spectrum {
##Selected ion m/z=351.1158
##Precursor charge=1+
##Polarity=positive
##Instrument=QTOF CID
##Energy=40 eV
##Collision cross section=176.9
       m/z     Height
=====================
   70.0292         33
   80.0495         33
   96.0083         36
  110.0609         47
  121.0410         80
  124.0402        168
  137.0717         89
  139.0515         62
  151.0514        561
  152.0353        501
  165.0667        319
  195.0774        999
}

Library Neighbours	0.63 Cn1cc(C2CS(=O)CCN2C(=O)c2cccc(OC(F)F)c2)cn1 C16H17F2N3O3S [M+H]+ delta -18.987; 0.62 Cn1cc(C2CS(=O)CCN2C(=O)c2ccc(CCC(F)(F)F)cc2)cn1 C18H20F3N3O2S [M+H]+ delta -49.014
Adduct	[M+H]+
Formula	C17H16F2N2O4
Fragments	96.0083 C4H2NO2+; 80.0495 C5H6N+; 70.0292 C3H4NO+
Smiles	c1c(F)cc(F)cc1C1COCCN1C(=O)c1noc2c1COCC2
